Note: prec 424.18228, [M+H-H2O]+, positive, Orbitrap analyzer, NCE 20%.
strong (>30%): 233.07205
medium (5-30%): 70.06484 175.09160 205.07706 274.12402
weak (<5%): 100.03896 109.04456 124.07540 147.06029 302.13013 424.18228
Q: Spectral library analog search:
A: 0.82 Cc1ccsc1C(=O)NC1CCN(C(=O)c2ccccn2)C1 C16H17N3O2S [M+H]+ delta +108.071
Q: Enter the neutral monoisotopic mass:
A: 441.1864
Q: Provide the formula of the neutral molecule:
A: C24H25F2N3O3
Q: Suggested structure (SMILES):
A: Cc1cc(-c2noc(CCC(=O)N3CCCC3CC(O)c3ccc(F)cc3)n2)ccc1F
